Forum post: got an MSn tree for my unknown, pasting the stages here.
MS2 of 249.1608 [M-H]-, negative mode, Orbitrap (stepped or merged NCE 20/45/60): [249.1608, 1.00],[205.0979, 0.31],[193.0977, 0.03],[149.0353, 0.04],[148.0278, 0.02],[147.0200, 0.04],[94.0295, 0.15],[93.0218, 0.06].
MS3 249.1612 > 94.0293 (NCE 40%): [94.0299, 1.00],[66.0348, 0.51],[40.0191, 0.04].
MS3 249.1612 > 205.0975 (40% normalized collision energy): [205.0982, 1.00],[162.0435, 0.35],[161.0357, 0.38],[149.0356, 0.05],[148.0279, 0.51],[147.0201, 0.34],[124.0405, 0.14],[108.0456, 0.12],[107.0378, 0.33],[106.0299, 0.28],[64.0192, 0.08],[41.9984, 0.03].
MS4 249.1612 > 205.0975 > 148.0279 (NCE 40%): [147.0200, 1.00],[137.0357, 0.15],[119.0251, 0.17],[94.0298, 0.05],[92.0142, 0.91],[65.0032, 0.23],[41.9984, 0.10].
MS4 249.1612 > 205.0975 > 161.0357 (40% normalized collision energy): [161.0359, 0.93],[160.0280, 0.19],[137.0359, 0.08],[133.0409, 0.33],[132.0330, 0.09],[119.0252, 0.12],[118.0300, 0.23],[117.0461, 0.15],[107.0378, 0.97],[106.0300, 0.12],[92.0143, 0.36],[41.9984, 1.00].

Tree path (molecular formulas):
C14H21N2O2- -(C9H17NO)-> C5H4NO-
C14H21N2O2- -(C3H8)-> C11H13N2O2- -(C4H9)-> C7H4N2O2-
C14H21N2O2- -(C3H8)-> C11H13N2O2- -(C3H8)-> C8H5N2O2-
{"formula": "C14H22N2O2", "smiles": "CC(C)CN(CC(C)C)C(=O)c1cncc(O)c1"}
